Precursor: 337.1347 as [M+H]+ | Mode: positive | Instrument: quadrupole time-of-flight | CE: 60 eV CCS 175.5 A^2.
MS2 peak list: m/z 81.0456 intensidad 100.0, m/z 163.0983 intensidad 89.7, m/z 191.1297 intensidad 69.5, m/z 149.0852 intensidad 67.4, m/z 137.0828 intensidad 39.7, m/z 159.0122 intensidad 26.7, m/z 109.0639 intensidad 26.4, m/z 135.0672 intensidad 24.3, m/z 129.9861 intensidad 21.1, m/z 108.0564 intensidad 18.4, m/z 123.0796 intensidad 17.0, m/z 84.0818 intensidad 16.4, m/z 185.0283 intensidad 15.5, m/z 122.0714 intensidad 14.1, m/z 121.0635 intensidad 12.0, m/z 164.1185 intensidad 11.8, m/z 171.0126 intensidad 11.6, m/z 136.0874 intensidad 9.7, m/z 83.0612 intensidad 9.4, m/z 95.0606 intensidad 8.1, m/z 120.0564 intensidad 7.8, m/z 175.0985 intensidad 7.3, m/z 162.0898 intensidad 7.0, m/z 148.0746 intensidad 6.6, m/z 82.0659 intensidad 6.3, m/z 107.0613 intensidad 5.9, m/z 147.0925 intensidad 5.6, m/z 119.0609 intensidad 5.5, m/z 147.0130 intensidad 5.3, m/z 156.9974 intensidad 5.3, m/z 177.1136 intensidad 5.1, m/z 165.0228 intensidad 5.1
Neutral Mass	336.1266
Precursor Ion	C15H19ClFN6+
Fragments	191.1297 C10H15N4+; 163.0983 C8H11N4+; 159.0122 C6H5ClFN2+; 137.0828 C6H9N4+; 135.0672 C6H7N4+; 129.9861 C5H2ClFN+; 108.0564 C5H6N3+; 81.0456 C4H5N2+
Formula	C15H18ClFN6
Rdbe	9
Groups	aniline nitrogen, pyridine, pyrrolidine, pyrimidine, aryl fluoride, aryl chloride
Smiles	C1(CNc2ncc(Cl)cc2F)CCCN1c1cc(NC)ncn1
